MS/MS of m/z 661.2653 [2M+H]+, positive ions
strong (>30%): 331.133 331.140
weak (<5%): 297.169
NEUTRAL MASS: 330.1304
FORMULA: C14H17F3N4O2
PRECURSOR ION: C28H35F6N8O4+
INSTRUMENT: Bruker timsTOF Pro 2
COLLISION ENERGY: 40 eV
CCS: 239.2
